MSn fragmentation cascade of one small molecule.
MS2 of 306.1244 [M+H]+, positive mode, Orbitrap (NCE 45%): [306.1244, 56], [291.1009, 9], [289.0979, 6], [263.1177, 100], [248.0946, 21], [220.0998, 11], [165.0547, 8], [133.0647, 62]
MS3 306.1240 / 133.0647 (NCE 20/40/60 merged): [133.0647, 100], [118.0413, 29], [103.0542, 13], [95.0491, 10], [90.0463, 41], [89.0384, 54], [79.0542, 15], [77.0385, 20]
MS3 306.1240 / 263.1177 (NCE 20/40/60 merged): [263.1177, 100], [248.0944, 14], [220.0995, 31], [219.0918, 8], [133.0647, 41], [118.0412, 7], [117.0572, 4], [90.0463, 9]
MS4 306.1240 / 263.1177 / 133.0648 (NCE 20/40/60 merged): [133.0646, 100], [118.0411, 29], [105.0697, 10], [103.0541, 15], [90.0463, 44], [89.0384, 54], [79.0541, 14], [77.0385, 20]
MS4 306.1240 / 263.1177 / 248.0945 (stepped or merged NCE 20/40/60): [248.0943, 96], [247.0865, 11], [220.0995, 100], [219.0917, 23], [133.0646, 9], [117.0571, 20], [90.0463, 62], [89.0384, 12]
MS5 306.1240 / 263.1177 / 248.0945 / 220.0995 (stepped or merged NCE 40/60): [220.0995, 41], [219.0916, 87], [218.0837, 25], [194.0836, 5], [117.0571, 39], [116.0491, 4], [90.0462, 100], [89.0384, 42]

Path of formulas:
C18H16N3O2+, minus CHNO gives C17H15N2O+, minus CH3 gives C16H12N2O+, minus CO gives C15H12N2+
Formula: C18H15N3O2
Name: 4-[4-(4-methoxyphenyl)-2-pyrimidinyl]benzamide
Smiles: COc1ccc(-c2ccnc(-c3ccc(C(N)=O)cc3)n2)cc1
